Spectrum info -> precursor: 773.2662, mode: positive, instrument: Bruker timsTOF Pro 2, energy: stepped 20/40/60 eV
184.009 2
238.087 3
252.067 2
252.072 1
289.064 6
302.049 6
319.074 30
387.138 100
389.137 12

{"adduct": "[2M+H]+", "formula": "C20H22N2O4S", "fragments": "387.138 C20H23N2O4S+, 302.049 C15H12NO4S+, 289.064 C14H13N2O3S+", "smiles": "c1c(NC(=O)c2cccc(S(=O)(=O)NC3CCCC3)c2)ccc2c1COC2", "name": "3-(cyclopentylsulfamoyl)-N-(1,3-dihydro-2-benzofuran-5-yl)benzamide"}
